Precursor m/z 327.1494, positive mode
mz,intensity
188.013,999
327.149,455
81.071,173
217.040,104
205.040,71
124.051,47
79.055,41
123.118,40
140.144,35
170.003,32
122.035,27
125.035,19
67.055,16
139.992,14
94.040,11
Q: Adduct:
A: [M+H]+
Q: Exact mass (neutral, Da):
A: 326.1413
Q: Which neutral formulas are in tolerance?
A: C15H28Cl2O3 (+1.8 ppm), C14H22N4O3S (+2.6 ppm), C11H21ClF2N6O (-3.7 ppm); 43 CHNOPSFCl formulas within 10 ppm
Q: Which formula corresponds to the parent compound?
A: C14H22N4O3S
Q: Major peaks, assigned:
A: 124.051 C5H6N3O+; 81.071 C6H9+; 79.055 C6H7+
Q: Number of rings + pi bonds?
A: 6
Q: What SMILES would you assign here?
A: S(N)(=O)(=O)c1c(C(=O)NCCC2=CCCCCC2)cnn1C
Q: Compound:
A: N-[2-(cyclohept-1-en-1-yl)ethyl]-1-methyl-5-sulfamoyl-1H-pyrazole-4-carboxamide
Q: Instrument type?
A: Bruker timsTOF Pro 2
Q: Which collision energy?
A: stepped 20/40/60 eV
Q: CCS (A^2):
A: 175.5
